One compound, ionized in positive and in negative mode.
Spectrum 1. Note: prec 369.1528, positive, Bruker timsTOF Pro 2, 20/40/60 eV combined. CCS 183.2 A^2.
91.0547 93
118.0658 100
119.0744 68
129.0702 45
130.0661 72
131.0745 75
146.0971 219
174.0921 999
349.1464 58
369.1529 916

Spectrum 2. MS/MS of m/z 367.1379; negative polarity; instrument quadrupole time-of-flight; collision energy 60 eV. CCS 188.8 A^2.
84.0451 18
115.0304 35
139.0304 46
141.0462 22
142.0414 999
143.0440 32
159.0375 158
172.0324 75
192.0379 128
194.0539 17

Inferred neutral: 368.1455 from 369.1528 as [M+H]+, 368.1452 from 367.1379 as [M-H]-
formula	C20H18F2N4O
fragments	from the [M+H]+ precursor, 349.1464 C20H18FN4O+, 174.0921 C11H12NO+, 129.0702 C10H9+, 91.0547 C7H7+
name	1-[3-({[2-(difluoromethyl)quinazolin-4-yl]amino}methyl)phenyl]pyrrolidin-2-one
smiles	O=C1CCCN1c1cccc(CNc2nc(C(F)F)nc3ccccc23)c1
